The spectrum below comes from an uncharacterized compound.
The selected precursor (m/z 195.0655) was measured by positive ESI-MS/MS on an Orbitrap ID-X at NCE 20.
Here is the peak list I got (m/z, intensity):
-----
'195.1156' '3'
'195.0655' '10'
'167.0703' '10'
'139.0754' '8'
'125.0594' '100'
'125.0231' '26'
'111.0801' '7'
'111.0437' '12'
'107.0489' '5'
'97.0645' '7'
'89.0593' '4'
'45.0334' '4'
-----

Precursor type [M+H-H2O]+; M(neutral) = 195.0655 + 17.0033 = 212.0688 Da.
6 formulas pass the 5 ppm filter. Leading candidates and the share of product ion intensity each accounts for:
C10H12O5 +1.5 ppm, 100%
C8H14F2O2S +2.5 ppm, 29%
C7H13FO6 -3.9 ppm, 17%
Second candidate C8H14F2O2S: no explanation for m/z 125.0594. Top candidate C10H12O5: C7H9O2+.
Consensus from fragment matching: C10H12O5 (+1.5 ppm error, RDBE 5).
Identify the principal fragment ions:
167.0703 C9H11O3+, loss of carbon monoxide (CO)
139.0754 C8H11O2+, loss of C2O2
125.0594 C7H9O2+, loss of C3H2O2
125.0231 C6H5O3+, loss of C4H6O
111.0437 C6H7O2+, loss of C4H4O2
Rough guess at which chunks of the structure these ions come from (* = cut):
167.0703 *CC(C)c1cc(OC)cc(=O)o1
139.0754 *CC(C)c1cc(*)cc(=O)o1
125.0594 *c1cc(C(*)C)oc(=O)c1
125.0231 *c1cc(OC)cc(=O)o1
Structure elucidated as COc1cc(C(C)CC(=O)O)oc(=O)c1; its formula is C10H12O5.
Chemical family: Pyrans / Pyranones and derivatives
